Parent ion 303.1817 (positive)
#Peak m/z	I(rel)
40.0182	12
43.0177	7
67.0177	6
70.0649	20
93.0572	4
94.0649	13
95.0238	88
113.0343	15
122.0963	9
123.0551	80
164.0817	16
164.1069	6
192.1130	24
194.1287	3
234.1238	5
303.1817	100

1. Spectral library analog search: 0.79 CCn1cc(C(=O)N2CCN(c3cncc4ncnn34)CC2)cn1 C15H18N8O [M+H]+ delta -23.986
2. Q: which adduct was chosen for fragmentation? [M+H]+
3. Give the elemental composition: C16H22N4O2
4. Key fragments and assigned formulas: 192.1130 C10H14N3O+; 123.0551 C6H7N2O+; 95.0238 C4H3N2O+
5. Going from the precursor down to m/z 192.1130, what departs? C6H9NO
6. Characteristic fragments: 70.0649 = pyrrolinium (proline/pyrrolidine immonium)
7. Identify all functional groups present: amide, pyrrolidine, pyrazole
8. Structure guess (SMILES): CCc1onc(C)c1C1CCCN1C(=O)c1ccnn1CC
9. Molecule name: 5-ETHYL-4-[1-(1-ETHYL-1H-PYRAZOLE-5-CARBONYL)PYRROLIDIN-2-YL]-3-METHYL-1,2-OXAZOLE
10. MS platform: Orbitrap ID-X, MSn scans merged into one pseudo-MS2
11. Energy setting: merged NCE 20/30/40/60
